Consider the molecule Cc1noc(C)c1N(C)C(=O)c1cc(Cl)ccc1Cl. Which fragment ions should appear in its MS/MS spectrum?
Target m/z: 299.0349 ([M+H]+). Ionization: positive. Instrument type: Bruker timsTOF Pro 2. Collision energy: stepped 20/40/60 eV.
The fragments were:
HIGH: 144.9610 [C6H3Cl2+]; 172.9575 [C7H3Cl2O+] | MID: 108.9842 [C6H2Cl+] | LOW: 242.0136
